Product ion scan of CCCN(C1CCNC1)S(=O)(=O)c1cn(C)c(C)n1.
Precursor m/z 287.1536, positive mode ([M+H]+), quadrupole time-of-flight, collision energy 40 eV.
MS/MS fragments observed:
70.0657|32 "C4H8N+"
95.0608|15 "C5H7N2+"
98.0967|17 "C6H12N+"
99.0930|9 "C5H11N2+"
143.0276|8 "C5H7N2OS+"
159.0227|100 "C5H7N2O2S+"
177.0329|8
218.0961|27 "C8H16N3O2S+"
